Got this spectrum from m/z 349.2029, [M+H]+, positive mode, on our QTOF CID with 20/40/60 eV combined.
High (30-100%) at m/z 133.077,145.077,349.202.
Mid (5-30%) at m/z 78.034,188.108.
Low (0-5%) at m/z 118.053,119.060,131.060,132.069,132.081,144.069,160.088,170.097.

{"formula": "C21H24N4O", "smiles": "Cc1nc2ccccn2c1CNC(C)c1cccc(N2CCCC2=O)c1", "name": "1-(3-{1-[({2-methylimidazo[1,2-a]pyridin-3-yl}methyl)amino]ethyl}phenyl)pyrrolidin-2-one"}
